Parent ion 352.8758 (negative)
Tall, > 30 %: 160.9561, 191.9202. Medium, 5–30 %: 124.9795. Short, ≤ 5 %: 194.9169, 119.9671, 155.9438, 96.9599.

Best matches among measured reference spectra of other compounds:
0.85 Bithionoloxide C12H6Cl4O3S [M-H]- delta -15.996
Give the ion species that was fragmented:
[M-H]-
Which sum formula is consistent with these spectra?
C12H6Cl4O2S
Main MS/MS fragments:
191.9202 C6H2Cl2OS-, 160.9561 C6H3Cl2O-, 124.9795 C6H2ClO-
Chemotaxonomic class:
Organosulfur compounds > Thioethers > Aryl thioethers
What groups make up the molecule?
phenol, benzene ring, aryl chloride
Name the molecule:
bithionol
Which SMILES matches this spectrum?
Oc1c(Cl)cc(Cl)cc1Sc1cc(Cl)cc(Cl)c1O
Instrument:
Orbitrap ID-X
Energy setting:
NCE 60
